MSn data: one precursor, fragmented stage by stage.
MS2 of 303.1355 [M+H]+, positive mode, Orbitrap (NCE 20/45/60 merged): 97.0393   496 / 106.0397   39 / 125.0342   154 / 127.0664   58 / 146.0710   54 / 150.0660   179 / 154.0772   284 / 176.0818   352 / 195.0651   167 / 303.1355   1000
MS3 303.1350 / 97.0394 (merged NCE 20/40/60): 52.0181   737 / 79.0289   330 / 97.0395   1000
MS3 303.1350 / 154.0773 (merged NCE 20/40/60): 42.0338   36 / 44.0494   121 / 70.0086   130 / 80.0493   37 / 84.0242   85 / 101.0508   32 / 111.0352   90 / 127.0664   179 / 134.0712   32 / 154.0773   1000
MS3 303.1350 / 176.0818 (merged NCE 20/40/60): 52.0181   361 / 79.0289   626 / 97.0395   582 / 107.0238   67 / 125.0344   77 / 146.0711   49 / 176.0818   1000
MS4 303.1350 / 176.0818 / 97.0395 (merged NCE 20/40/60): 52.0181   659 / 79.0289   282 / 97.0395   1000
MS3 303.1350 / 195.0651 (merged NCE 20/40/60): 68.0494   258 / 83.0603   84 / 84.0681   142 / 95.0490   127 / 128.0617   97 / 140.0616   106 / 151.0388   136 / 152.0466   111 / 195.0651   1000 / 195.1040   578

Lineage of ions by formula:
C14H16FN6O+, minus C7H7N3O gives C7H9FN3+
C14H16FN6O+, minus C5H6FN3 gives C9H10N3O+
Formula: C14H15FN6O
Smiles: Cc1ncnc(N2CCN(C(=O)c3cnccn3)CC2)c1F
